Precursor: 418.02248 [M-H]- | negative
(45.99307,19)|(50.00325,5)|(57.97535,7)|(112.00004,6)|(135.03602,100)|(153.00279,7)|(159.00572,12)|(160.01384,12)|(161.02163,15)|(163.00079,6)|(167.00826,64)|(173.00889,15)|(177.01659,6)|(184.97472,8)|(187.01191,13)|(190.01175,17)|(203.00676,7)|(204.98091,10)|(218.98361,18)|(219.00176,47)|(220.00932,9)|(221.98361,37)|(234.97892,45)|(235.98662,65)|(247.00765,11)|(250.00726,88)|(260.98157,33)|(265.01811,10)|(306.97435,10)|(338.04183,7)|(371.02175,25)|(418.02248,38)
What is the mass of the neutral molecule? 419.0311. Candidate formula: C14H9F4N5O4S. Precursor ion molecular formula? C14H8F4N5O4S-. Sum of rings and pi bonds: 11. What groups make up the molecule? aniline nitrogen; nitro; benzene ring; trifluoromethyl; aryl fluoride. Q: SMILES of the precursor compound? O=[N+]([O-])c1cc(C(F)(F)F)cc([N+](=O)[O-])c1NNC(=S)Nc1ccc(F)cc1. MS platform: Orbitrap ID-X. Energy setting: stepped or merged NCE 20/30/60.
